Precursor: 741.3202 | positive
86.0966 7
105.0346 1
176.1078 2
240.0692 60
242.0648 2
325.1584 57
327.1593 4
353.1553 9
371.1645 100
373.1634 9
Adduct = [2M+H]+
Neutral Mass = 370.1562
Formula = C17H26N2O5S
Smiles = CCN(CC)S(=O)(=O)c1ccc(C(=O)NC(C(=O)O)C(C)(C)C)cc1
Name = 2-{[4-(diethylsulfamoyl)phenyl]formamido}-3,3-dimethylbutanoic acid
Instrument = Bruker timsTOF Pro 2
Collision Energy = 20/40/60 eV combined
Ccs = 273.7
